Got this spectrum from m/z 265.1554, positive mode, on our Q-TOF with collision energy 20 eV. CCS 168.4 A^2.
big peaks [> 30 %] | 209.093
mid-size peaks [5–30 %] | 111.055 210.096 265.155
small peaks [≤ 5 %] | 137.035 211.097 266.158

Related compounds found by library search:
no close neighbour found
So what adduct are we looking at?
[M+H]+
Formulas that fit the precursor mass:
C14H20N2O3 (+2.8 ppm), C12H22F2N2S (+3.6 ppm), C9H21ClN6O (+6.0 ppm), C8H21N6O2P (+6.7 ppm), C14H20F4 (-7.5 ppm); 13 CHNOPSFCl formulas within 10 ppm
Chemical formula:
C14H20N2O3
Write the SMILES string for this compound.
CC(C)COc1ccc(NC(=O)C2CCOC2)cn1
